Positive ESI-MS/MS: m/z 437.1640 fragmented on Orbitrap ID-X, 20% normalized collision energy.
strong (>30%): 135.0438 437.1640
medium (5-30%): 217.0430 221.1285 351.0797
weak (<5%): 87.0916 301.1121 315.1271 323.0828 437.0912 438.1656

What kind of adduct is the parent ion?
[M+H]+
Any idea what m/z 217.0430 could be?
C11H9N2OS+
What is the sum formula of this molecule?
C23H24N4O3S
Enter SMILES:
O=C(Cc1csc(Nc2ccccc2)n1)N1CCN(Cc2ccc3c(c2)OCO3)CC1
